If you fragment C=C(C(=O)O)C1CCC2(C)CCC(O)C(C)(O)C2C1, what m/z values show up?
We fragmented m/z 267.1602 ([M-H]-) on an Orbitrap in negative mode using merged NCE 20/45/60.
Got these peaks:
strong (>30%): 267.1589
medium (5-30%): 203.1434
weak (<5%): 177.1281 189.1281 205.1591
